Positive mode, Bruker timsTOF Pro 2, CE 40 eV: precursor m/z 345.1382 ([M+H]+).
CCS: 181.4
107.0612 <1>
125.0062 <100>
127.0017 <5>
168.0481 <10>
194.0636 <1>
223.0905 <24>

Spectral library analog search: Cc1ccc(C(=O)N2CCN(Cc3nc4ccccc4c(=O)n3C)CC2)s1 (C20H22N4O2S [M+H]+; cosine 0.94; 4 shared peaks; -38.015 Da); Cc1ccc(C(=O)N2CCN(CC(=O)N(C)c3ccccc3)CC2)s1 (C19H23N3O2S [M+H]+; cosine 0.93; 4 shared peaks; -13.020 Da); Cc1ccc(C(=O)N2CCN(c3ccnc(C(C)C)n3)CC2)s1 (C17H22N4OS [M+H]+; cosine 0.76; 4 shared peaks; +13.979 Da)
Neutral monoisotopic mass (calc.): 344.1307
Top-ranked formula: C17H20N4O2S
Give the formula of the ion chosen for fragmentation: C17H21N4O2S+
Fragmentation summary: 223.0905 C11H15N2OS+, 168.0481 C8H10NOS+, 125.0062 C6H5OS+
Neutral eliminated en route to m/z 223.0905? C6H6N2O
Connectivity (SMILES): Cc1ccc(C(=O)N2CCN(CC(=O)Nc3ccncc3)CC2)s1
Annotated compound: 2-[4-(5-methylthiophene-2-carbonyl)piperazin-1-yl]-N-(pyridin-4-yl)acetamide
